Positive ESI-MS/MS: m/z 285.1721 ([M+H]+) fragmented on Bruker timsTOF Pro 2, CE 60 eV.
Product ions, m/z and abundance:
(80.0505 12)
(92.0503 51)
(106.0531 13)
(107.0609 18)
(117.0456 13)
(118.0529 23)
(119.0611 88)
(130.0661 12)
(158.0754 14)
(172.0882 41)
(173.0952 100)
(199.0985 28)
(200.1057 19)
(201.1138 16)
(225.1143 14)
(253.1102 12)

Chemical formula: C16H20N4O. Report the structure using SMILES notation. C1(c2n[nH]c(-c3cccc(NC(=O)C(C)(C)C)c3)n2)CC1. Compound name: N-[3-(3-cyclopropyl-1H-1,2,4-triazol-5-yl)phenyl]-2,2-dimethylpropanamide.
